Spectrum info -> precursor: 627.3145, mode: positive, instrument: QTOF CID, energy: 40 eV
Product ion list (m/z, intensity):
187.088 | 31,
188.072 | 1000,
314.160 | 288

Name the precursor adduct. [2M+H]+. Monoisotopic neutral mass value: 313.1539. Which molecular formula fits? C16H19N5O2. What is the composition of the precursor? C32H39N10O4+. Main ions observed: 314.160 C16H20N5O2+, 188.072 C11H10NO2+, 187.088 C11H11N2O+. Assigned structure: O=C(NC(C)c1nnc(C)[nH]1)c1ccccc1N1CCCC1=O.
